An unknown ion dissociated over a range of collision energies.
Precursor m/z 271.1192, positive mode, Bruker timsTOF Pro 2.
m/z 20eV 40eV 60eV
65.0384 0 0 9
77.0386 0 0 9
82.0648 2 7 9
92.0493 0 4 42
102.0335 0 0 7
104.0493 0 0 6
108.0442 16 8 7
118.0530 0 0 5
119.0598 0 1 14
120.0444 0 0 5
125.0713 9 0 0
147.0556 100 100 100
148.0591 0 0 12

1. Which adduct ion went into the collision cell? [M+H]+
2. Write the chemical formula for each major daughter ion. 147.0556 C8H7N2O+, 119.0598 C7H7N2+, 108.0442 C6H6NO+, 92.0493 C6H6N+
3. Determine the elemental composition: C14H14N4O2
4. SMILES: Cn1ccc(C(=O)NCc2ccc3[nH]c(=O)[nH]c3c2)c1
